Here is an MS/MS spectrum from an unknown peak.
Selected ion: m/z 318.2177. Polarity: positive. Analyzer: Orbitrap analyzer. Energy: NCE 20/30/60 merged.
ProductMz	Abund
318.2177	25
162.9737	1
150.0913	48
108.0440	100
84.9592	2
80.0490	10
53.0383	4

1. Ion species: [M+H]+
2. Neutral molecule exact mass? 317.2103
3. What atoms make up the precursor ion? C18H28N3O2+
4. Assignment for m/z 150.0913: C9H12NO+
5. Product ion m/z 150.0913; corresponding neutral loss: C9H16N2O
6. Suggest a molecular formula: C18H27N3O2
7. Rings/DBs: 7
8. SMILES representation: CCCOc1ccc(CN2CCC(NC(=O)C3CCC3)C2)cn1
9. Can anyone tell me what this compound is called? N-{1-[(6-PROPOXYPYRIDIN-3-YL)METHYL]PYRROLIDIN-3-YL}CYCLOBUTANECARBOXAMIDE
